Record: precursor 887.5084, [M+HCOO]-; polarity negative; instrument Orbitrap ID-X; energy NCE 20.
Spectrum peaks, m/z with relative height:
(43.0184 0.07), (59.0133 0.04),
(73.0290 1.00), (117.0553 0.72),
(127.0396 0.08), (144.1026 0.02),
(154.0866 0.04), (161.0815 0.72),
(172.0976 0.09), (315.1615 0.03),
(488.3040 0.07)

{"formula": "C43H74N2O14", "diagnostic_ions": "59.0133 = acetate or sugar cross-ring ion", "class": "Organooxygen compounds / Carbohydrates and carbohydrate conjugates", "smiles": "COC1C(O)CC(=O)OC(C)CC=CC=CC(OC2CCC(N(C)C)C(C)O2)C(C)CC(CC=O)C1OC1OC(C)C(OC2CC(C)(O)C(O)C(C)O2)C(N(C)C)C1O", "name": "Spiramycin", "reported_from": "Streptomyces ambofaciens, Streptomyces albofaciens"}
